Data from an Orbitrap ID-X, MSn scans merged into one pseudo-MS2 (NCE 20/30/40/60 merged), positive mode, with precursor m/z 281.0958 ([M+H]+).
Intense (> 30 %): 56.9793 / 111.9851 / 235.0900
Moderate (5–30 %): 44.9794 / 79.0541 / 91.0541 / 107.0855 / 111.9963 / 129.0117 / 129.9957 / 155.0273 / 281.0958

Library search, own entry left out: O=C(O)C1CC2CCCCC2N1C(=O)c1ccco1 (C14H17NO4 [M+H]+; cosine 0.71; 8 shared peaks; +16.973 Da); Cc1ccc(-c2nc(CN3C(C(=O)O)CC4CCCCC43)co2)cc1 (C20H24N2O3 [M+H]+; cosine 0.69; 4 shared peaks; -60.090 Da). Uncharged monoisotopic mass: 280.0882. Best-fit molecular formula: C13H16N2O3S. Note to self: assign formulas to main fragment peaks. 235.0900 C12H15N2OS+, 155.0273 C6H7N2OS+, 129.0117 C4H5N2OS+, 111.9851 C4H2NOS+, 107.0855 C8H11+, 91.0541 C7H7+, 79.0541 C6H7+. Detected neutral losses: CH2O2 (formic acid (or H2O + CO)) to 235.0900. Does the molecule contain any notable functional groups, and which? carboxylic acid; amide; pyrrolidine; thiazole. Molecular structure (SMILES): O=C(O)C1CC2CCCCC2N1C(=O)c1cscn1.
